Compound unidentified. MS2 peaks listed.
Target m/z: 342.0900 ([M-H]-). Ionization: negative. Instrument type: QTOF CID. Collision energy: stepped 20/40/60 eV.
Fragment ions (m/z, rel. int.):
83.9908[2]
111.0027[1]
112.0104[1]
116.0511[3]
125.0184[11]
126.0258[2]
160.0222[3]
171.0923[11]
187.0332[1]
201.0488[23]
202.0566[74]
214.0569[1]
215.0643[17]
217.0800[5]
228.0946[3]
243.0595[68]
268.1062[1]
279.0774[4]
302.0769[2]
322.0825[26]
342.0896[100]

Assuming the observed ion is [M-H]-, M is 342.0900 + 1.0073 = 343.0973 Da.
formula_candidates=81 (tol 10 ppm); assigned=C15H16F3N3OS; error=+1.9 ppm; rdbe=8
Consistent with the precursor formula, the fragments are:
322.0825 C15H14F2N3OS-, loss of hydrogen fluoride (FH)
243.0595 C13H11N2OS-, loss of C2H4F3N
215.0643 C12H11N2S-, loss of C3H4F3NO
202.0566 C11H10N2S-, loss of C4H5F3NO
201.0488 C11H9N2S-, loss of C4H6F3NO
171.0923 C11H11N2-, loss of C4H4F3NOS
125.0184 C5H5N2S-, loss of C10H10F3NO
Rough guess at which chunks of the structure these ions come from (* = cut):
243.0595 *C(=O)CSc1nc(Cc2ccccc2)c(C)[nH]1
215.0643 *CSc1nc(Cc2ccccc2)c(C)[nH]1
202.0566 *Sc1nc(Cc2ccccc2)c(C)[nH]1
201.0488 *Sc1nc(Cc2ccccc2)c(C)[nH]1
We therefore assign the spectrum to Cc1[nH]c(SCC(=O)NCC(F)(F)F)nc1Cc1ccccc1, a compound of formula C15H16F3N3OS.
